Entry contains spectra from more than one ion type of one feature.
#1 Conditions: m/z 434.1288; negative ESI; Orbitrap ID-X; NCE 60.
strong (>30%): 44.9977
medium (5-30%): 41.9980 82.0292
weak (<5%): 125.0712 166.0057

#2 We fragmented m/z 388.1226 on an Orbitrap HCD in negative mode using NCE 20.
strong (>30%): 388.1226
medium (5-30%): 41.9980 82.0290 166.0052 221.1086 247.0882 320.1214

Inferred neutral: 389.1306 from 434.1288 as [M+HCOO]-; 389.1299 from 388.1226 as [M-H]-
Question: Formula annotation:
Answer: C20H21ClFN3O2
Question: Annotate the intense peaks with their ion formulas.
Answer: from the [M+HCOO]- precursor, 82.0292 C4H4NO-; 41.9980 CNO-
Question: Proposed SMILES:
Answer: O=C(NCc1ccc(Cl)cc1)NCC1CC(=O)N(Cc2ccc(F)cc2)C1
